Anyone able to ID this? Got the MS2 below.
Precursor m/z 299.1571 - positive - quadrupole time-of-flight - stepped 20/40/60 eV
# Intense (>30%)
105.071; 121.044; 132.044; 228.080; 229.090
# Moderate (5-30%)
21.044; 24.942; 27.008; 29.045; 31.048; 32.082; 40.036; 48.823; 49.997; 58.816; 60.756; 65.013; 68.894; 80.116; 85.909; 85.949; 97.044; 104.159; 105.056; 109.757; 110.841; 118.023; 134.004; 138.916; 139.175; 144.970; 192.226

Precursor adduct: [M+H]+
Molecular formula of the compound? C18H19FN2O
Resolved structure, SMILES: NCc1cccc(NC(=O)C2(c3ccc(F)cc3)CCC2)c1
